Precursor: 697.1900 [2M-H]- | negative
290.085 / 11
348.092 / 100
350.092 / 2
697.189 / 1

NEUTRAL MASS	349.0984
FORMULA	C17H19NO5S
PRECURSOR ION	C34H37N2O10S2-
FRAGMENTS	348.092 C17H18NO5S-, 290.085 C15H16NO3S-
SMILES	Cc1ccc(C)c(N(C)S(=O)(=O)c2ccc(OCC(=O)O)cc2)c1
INSTRUMENT	Bruker timsTOF Pro 2
COLLISION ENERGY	20 eV
CCS	248.6
